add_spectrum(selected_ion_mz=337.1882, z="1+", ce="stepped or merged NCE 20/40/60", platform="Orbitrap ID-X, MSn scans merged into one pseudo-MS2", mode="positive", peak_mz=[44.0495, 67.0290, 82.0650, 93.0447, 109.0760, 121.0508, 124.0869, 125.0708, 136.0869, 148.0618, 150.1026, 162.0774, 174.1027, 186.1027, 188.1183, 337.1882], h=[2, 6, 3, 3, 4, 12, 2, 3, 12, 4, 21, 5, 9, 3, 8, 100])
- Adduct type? [M+H]+
- What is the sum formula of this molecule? C17H20N8
- Precursor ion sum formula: C17H21N8+
- Groups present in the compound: pyrrolidine; pyrimidine
- SMILES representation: Cc1cc(C)nc(N2CC3CN(c4ccc5nncn5n4)CC3C2)n1
